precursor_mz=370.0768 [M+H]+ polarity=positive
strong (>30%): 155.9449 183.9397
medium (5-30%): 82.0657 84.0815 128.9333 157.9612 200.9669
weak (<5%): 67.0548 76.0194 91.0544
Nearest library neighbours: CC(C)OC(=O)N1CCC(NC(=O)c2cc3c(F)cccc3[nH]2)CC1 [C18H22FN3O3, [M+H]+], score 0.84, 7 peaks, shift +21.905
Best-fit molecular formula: C15H20BrN3O3
Determine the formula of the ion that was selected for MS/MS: C15H21BrN3O3+
What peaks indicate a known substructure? 84.0815 = tetrahydropyridinium (piperidine type)
Can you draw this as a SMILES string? COCCC(=O)N1CCC(NC(=O)c2ccncc2Br)CC1
Which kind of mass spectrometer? Bruker timsTOF Pro 2
CE: 60 eV
Collision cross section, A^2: 176.0
